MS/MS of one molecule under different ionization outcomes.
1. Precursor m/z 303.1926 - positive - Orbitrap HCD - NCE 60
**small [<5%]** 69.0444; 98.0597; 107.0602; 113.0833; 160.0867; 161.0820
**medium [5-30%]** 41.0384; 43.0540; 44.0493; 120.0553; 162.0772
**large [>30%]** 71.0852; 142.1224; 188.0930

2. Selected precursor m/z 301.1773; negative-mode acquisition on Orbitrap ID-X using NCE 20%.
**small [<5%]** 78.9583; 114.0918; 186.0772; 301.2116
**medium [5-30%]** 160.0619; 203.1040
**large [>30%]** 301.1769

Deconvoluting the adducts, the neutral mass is 302.1853 from 303.1926 as [M+H]+, 302.1846 from 301.1773 as [M-H]-.
- Which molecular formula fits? C15H22N6O
- Fragment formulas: from the [M-H]- precursor, 203.1040 C9H11N6-; 160.0619 C7H6N5-; 114.0918 C6H12NO-
- Structure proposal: CCC(CC)C(=O)NCCNc1ccc(-n2cccn2)nn1
